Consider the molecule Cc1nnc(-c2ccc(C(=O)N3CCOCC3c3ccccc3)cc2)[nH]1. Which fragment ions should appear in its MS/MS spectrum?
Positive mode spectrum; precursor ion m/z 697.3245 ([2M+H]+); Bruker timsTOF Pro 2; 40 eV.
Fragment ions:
>30% at m/z 349.1655 [C20H21N4O2+].
5-30% at m/z 229.1108, 186.0687.
<5% at m/z 230.1099.
